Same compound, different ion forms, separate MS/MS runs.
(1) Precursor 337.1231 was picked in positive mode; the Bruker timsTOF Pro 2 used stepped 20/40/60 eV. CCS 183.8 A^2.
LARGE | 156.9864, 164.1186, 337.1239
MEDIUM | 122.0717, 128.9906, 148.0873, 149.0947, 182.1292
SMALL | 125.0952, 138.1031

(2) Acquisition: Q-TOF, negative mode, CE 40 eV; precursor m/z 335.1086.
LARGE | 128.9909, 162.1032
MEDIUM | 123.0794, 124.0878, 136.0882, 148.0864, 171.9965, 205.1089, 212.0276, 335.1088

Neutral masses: 336.1158 from 337.1231 as [M+H]+, 336.1159 from 335.1086 as [M-H]-.
formula	C16H18ClFN4O
fragments	from the [M+H]+ precursor, 164.1186 C9H14N3+, 156.9864 C7H3ClFO+, 148.0873 C8H10N3+, 128.9906 C6H3ClF+, 122.0717 C6H8N3+
smiles	CC(C)c1nc2n(n1)CC(NC(=O)c1cc(F)cc(Cl)c1)CC2
